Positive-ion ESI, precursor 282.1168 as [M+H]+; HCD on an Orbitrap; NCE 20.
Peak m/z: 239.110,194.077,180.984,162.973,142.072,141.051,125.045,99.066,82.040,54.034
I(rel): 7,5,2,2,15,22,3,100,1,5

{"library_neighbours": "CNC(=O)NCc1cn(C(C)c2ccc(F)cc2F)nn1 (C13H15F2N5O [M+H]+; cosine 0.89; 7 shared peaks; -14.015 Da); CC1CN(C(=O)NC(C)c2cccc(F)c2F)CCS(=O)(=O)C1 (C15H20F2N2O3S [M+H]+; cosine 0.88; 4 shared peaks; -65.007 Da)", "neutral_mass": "281.1088", "formula": "C12H13F2N5O", "neutral_losses": "CHNO (isocyanic acid) to 239.110", "groups": "urea; benzene ring; aryl fluoride", "smiles": "CC(c1ccc(F)c(F)c1)n1cc(CNC(N)=O)nn1"}
